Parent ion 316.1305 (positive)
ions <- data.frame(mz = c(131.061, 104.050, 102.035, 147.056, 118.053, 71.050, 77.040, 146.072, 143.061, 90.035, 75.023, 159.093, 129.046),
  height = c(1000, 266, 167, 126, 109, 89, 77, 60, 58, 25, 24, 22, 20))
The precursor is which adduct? [M+H]+. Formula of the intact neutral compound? C16H17N3O4. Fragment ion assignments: 131.061 C8H7N2+; 104.050 C7H6N+; 102.035 C7H4N+. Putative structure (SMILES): C1CCOC(=O)N1c1ccc(-c2noc(C3CCCO3)n2)cc1. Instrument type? Bruker timsTOF Pro 2. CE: 60 eV. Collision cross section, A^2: 181.9.
